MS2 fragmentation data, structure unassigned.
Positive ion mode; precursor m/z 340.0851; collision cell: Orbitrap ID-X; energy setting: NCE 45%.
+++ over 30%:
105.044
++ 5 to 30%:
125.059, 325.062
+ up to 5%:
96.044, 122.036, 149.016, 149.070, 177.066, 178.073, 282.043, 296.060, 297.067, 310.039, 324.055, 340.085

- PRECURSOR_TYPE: [M+H]+
- Chemical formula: C16H13N5O2S
- What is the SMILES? c1c(OC)cc(OC)cc1-c1nn2c(-c3ccccn3)nnc2s1
